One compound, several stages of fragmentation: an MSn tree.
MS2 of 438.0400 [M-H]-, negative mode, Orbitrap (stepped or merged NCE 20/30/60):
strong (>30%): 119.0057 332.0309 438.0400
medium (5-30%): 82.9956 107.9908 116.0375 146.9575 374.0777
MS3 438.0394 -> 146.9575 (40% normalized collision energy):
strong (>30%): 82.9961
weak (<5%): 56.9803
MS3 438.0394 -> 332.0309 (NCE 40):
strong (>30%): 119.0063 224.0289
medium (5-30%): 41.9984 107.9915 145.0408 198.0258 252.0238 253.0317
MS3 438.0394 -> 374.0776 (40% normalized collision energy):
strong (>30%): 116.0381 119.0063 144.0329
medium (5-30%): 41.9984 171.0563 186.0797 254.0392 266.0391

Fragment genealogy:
C18H14F2N3O4S2- -(C14H11F2N3O2)-> C4H3O2S2-
C18H14F2N3O4S2- -(C3H6O2S)-> C15H8F2N3O2S-
C18H14F2N3O4S2- -(O2S)-> C18H14F2N3O2S-
FORMULA	C18H15F2N3O4S2
SMILES	c1(C(F)F)nc(-c2ccc(C(=O)NC3CC(C)S(=O)(=O)c4sccc43)cc2)no1
